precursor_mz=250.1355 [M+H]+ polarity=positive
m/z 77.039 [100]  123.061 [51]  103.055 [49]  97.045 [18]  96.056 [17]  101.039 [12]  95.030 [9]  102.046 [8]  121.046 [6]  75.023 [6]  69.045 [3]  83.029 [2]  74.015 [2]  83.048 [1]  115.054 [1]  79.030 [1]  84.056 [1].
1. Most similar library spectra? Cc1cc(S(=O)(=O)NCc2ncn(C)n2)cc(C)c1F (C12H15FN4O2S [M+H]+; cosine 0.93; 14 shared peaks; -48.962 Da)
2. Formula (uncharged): C13H16FN3O
3. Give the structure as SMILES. Cc1cccc(F)c1CNc1ccn(CCO)n1
4. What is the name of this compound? 2-(3-{[(2-fluoro-6-methylphenyl)methyl]amino}-1H-pyrazol-1-yl)ethan-1-ol
5. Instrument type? Bruker timsTOF Pro 2
6. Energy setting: 60 eV
7. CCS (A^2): 152.9
